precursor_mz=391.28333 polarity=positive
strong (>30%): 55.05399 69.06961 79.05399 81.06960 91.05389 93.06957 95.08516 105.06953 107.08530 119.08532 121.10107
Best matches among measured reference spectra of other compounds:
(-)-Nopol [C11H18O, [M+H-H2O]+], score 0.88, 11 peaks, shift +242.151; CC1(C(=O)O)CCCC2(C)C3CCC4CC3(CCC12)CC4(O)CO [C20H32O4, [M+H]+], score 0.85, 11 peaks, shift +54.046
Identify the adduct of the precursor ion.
[M+H-H2O]+
Formula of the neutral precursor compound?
C24H40O5
Top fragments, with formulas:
107.08530 C8H11+; 93.06957 C7H9+; 81.06960 C6H9+
Rings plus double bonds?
5
Deduced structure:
C=C1CCC2C(C)(C)C(O)CCC2(C)C1CCC(C)CCOC(=O)CCC(=O)O
Instrument:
Orbitrap ID-X
CE:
NCE 60%
